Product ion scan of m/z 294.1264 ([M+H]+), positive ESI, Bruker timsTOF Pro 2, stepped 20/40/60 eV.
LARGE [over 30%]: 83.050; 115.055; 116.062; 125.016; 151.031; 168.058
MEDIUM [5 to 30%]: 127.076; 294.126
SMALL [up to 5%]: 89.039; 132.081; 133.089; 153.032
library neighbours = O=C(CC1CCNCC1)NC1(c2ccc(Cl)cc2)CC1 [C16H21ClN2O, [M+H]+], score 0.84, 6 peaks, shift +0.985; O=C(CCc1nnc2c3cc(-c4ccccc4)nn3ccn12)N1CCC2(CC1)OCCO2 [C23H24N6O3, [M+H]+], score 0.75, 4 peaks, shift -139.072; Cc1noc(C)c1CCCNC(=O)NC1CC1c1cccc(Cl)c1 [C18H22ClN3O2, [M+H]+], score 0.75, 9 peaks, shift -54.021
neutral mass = 293.1183
formula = C16H20ClNO2
smiles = O=C(CC1CCOCC1)NC1CC1c1ccc(Cl)cc1
name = N-[(1R,2S)-2-(4-chlorophenyl)cyclopropyl]-2-(oxan-4-yl)acetamide
